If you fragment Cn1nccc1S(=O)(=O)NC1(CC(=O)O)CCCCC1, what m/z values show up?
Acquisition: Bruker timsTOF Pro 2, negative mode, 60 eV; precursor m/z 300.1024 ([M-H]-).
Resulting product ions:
77.9647 / 100
81.0323 / 6
96.0559 / 2
160.0184 / 35
CCS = 162.3
